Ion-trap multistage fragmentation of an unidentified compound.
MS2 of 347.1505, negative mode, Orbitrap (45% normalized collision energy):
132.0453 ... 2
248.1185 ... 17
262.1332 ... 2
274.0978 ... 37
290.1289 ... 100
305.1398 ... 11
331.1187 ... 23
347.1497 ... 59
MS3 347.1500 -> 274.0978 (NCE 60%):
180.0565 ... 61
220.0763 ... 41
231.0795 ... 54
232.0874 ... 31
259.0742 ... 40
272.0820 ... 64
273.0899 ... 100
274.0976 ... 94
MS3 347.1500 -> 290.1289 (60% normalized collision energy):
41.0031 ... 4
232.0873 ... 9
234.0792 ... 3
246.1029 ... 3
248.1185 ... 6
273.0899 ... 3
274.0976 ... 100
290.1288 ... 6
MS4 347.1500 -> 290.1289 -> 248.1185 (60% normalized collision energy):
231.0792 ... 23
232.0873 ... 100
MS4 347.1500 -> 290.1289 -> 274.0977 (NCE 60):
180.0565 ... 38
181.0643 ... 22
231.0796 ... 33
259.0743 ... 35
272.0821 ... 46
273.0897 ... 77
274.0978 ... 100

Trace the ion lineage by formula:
C20H19N4O2- -(C3H7NO)-> C17H12N3O-
C20H19N4O2- -(C2H3NO)-> C18H16N3O- -(C2H2O)-> C16H14N3-
C20H19N4O2- -(C2H3NO)-> C18H16N3O- -(CH4)-> C17H12N3O-
adduct: [M-H]-
formula: C20H20N4O2
class: Pyridines and derivatives / Bipyridines and oligopyridines
smiles: CCc1c(-c2ccc(C(=O)NC)nc2)cnc(N)c1-c1ccc(O)cc1
